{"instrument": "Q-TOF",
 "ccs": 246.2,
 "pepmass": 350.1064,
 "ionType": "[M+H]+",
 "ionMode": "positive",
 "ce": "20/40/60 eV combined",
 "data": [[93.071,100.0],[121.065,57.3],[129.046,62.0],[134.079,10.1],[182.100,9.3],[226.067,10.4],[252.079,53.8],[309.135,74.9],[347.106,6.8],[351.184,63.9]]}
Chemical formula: C17H19NO5S. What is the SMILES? O(C)c1ccc(C)cc1S(=O)(=O)NCc1ccccc1CC(=O)O. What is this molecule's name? 2-{2-[(2-methoxy-5-methylbenzenesulfonamido)methyl]phenyl}acetic acid.
